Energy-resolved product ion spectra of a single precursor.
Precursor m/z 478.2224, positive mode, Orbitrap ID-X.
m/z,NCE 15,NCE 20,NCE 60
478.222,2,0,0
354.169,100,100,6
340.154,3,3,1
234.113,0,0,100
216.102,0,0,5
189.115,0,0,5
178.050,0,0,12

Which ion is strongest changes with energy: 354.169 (C21H24NO4+) at the low end, 234.113 (C13H16NO3+) at the high end.
Q: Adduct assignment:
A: [M+H]+
Q: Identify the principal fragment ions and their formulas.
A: 354.169 C21H24NO4+, 234.113 C13H16NO3+
Q: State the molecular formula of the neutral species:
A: C28H31NO6
Q: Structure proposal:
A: c1ccc(OCCOC(=O)C2=C(C)NC3=C(C(=O)CC(C)(C)C3)C2c2ccc(OC)c(O)c2)cc1
